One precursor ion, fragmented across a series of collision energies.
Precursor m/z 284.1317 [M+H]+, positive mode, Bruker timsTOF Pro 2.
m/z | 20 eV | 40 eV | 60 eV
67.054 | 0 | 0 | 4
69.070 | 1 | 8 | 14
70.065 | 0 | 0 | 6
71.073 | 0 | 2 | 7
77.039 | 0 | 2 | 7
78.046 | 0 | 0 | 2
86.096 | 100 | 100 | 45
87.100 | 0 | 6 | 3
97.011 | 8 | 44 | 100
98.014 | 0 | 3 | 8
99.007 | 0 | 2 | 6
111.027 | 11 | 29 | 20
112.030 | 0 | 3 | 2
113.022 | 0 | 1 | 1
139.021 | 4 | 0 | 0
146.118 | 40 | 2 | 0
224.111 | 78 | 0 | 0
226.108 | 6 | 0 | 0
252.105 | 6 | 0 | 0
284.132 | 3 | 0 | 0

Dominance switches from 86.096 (C5H12N+) to 97.011 (C5H5S+) across the collision energy range.
FORMULA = C14H21NO3S
SMILES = COC(=O)C(NC(=O)CCc1ccsc1)C(C)(C)C
NAME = methyl 3,3-dimethyl-2-[3-(thiophen-3-yl)propanamido]butanoate
